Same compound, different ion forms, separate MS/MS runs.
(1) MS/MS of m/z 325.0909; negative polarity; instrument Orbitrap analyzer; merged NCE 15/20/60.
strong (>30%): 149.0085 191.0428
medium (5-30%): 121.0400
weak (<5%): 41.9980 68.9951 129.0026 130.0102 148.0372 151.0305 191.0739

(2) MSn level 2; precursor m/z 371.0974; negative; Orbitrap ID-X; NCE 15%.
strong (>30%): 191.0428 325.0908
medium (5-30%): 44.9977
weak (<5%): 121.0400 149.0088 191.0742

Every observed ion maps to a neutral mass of 326.0982 from 325.0909 as [M-H]-; 326.0992 from 371.0974 as [M+HCOO]-.
What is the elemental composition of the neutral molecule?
C14H13F3N4O2
Identify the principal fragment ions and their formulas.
from the [M-H]- precursor, 41.9980 CNO-
Can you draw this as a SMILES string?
CC(C(=O)NCc1ccncc1)n1nc(C(F)(F)F)ccc1=O
